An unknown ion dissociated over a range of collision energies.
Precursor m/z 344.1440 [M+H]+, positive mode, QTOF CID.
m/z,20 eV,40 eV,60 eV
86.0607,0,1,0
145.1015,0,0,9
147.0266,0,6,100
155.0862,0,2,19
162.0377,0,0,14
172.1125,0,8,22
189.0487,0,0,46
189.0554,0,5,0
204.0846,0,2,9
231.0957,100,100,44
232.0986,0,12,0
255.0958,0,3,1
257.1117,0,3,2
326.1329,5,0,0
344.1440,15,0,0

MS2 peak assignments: 231.0957 C13H15N2S+, 189.0487 C10H9N2S+. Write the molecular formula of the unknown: C18H21N3O2S. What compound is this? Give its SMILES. CC(=O)NC(C)C(=O)Nc1nc(-c2ccc3c(c2)CCCC3)cs1.
